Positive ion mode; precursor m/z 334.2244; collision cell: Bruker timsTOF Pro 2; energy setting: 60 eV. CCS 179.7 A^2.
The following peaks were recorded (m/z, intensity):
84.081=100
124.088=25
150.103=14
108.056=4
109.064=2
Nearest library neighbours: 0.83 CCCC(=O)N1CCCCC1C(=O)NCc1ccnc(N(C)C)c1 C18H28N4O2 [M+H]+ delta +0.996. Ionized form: [M+H]+. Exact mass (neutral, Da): 333.2165. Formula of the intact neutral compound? C17H27N5O2. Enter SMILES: CCC(=O)N1CCCCC1C(=O)NC(C)c1nnc2n1CCCC2.
